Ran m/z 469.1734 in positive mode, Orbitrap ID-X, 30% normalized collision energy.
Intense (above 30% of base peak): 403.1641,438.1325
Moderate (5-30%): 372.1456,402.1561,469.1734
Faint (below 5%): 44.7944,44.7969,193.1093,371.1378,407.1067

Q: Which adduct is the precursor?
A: [M+H]+
Q: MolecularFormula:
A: C23H25ClN6O3
Q: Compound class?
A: Morpholines
Q: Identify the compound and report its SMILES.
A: CNC(=O)c1ccccc1Nc1nc(Nc2ccc(N3CCOCC3)cc2OC)ncc1Cl
